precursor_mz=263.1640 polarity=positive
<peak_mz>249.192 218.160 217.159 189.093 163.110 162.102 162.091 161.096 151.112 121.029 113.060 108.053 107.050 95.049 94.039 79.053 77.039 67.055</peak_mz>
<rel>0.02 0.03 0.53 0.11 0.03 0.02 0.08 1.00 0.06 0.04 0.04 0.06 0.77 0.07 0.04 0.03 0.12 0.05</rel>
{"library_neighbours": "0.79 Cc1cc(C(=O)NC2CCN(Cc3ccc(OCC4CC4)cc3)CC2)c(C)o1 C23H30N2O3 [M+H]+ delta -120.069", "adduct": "[M+H]+", "candidate_formulas": "C16H22O3 (-0.7 ppm), C9H22N6OS (-3.3 ppm), C10H23N4O2P (+3.3 ppm), C9H19FN6O2 (+5.2 ppm); 9 CHNOPSFCl formulas within 10 ppm", "formula": "C16H22O3", "fragments": "217.159 C15H21O+, 189.093 C12H13O2+, 161.096 C11H13O+, 107.050 C7H7O+, 77.039 C6H5+", "diagnostic_ions": "77.039 = phenyl", "smiles": "CC(C)COc1ccc(C2(C(=O)O)CCCC2)cc1", "instrument": "Bruker timsTOF Pro 2", "collision_energy": "20/40/60 eV combined", "ccs": "167.8"}
